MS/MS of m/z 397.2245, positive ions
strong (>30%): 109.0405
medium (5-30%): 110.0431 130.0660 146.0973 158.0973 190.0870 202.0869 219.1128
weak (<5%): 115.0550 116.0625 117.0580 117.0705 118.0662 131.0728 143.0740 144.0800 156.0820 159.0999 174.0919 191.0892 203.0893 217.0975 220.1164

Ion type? [M+H]+
Exact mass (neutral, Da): 396.2161
Which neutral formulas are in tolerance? C22H28N4O3 (+2.7 ppm), C21H32O7 (+6.1 ppm), C19H34F2O4S (+6.7 ppm); 63 CHNOPSFCl formulas within 10 ppm
What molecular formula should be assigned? C22H28N4O3
What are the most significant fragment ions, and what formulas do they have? 219.1128 C12H15N2O2+; 202.0869 C12H12NO2+; 190.0870 C11H12NO2+; 158.0973 C11H12N+; 146.0973 C10H12N+; 143.0740 C10H9N+; 130.0660 C9H8N+; 109.0405 C5H5N2O+
What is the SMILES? CCC(CC)n1nc(C)cc1C(=O)N1CCc2c(cccc2N2CCOC2=O)C1
Which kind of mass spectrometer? Bruker timsTOF Pro 2
Which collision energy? 60 eV
Collision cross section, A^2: 193.8
